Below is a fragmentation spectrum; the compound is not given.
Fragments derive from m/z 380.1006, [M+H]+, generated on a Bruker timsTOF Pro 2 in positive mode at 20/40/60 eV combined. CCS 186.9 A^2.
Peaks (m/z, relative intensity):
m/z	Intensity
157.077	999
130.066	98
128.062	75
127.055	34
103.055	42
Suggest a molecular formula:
C19H17N5S2
Give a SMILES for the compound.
c1csc(-c2nnc(SCc3ccc(-n4cccn4)cc3)n2C2CC2)c1
